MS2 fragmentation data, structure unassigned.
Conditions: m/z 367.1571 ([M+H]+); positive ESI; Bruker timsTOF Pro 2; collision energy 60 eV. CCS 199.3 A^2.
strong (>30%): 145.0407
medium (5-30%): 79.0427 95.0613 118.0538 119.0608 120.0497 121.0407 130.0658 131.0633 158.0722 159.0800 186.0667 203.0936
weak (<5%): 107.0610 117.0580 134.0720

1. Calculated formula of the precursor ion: C20H20FN4O2+
2. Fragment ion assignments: 186.0667 C10H8N3O+
3. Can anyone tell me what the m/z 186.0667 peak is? C10H8N3O+
4. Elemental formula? C20H19FN4O2
5. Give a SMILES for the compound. C1(NC(=O)c2cnn(-c3ccncc3)c2C)CCCOc2c(F)cccc21
